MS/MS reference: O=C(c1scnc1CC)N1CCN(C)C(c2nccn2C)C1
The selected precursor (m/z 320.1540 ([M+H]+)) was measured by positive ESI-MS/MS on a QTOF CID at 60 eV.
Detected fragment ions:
strong (>30%): 140.017 [C6H6NOS+] 85.010 83.060 [C4H7N2+]
medium (5-30%): 180.059 [C8H10N3S+] 112.022 [C5H6NS+] 98.084 [C5H10N2+] 97.076 [C5H9N2+]
